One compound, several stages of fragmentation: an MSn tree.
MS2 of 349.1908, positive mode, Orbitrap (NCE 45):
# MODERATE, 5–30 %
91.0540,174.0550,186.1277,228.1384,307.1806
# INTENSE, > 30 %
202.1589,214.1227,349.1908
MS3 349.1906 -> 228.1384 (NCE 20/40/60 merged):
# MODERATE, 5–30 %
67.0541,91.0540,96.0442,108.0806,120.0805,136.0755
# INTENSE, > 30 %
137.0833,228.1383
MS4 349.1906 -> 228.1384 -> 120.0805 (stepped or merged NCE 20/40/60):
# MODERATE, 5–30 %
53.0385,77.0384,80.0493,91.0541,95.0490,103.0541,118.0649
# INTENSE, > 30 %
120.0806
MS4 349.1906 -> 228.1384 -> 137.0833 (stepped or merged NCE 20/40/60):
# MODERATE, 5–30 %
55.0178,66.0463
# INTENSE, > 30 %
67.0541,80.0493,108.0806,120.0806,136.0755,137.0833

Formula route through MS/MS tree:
C22H25N2O2+ -(C7H7NO)-> C15H18NO+ -(C7H8O)-> C8H10N+
C22H25N2O2+ -(C7H7NO)-> C15H18NO+ -(C7H7)-> C8H11NO+
{"adduct": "[M+H]+", "formula": "C22H24N2O2", "smiles": "O=C1CC(N2CCC(Cc3ccccc3)CC2)C(=O)N1c1ccccc1"}
